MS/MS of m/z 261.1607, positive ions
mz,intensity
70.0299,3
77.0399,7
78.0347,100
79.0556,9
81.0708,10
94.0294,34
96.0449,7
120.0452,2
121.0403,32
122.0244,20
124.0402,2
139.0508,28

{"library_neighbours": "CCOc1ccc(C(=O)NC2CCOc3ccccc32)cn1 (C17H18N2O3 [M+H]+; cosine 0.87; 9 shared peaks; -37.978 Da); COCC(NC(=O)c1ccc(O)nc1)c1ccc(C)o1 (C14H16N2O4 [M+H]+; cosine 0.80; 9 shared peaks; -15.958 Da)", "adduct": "[M+H]+", "neutral_mass": "260.1525", "formula": "C15H20N2O2", "fragments": "139.0508 C6H7N2O2+; 122.0244 C6H4NO2+; 121.0403 C6H5N2O+; 96.0449 C5H6NO+; 94.0294 C5H4NO+; 81.0708 C6H9+; 79.0556 C6H7+; 78.0347 C5H4N+", "name": "N-(cyclohex-3-en-1-yl)-6-(propan-2-yloxy)pyridine-3-carboxamide", "smiles": "CC(C)Oc1ccc(C(=O)NC2CC=CCC2)cn1", "instrument": "Bruker timsTOF Pro 2", "collision_energy": "60 eV", "ccs": "169.9"}
